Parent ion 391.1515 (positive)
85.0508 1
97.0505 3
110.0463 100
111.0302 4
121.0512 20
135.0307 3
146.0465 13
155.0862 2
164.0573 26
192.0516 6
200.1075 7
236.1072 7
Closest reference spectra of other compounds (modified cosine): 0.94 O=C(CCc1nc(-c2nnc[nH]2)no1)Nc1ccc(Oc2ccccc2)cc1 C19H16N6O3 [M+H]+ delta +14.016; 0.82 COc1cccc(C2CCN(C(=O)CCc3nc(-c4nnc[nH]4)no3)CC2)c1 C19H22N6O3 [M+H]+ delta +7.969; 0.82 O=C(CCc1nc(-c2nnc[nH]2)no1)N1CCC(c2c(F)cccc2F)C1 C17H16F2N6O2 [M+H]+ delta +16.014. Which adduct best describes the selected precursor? [M+H]+. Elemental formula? C20H18N6O3. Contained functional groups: amide; benzene ring. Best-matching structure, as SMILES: Cc1cccc(Oc2cccc(NC(=O)CCc3nc(-c4nnc[nH]4)no3)c2)c1. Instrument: Bruker timsTOF Pro 2. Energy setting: 40 eV. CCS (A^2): 203.4.
